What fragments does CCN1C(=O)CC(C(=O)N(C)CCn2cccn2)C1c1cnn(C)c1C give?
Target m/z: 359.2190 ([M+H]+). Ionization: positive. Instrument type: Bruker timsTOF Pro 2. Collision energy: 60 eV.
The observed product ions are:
strong (>30%): 82.065 [C5H8N+] 109.076 [C6H9N2+] 133.077 [C8H9N2+] 135.092 [C8H11N2+] 138.055 [C7H8NO2+] 152.119 [C8H14N3+] 161.071 [C9H9N2O+]
medium (5-30%): 149.071 [C8H9N2O+]
CCS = 183.6
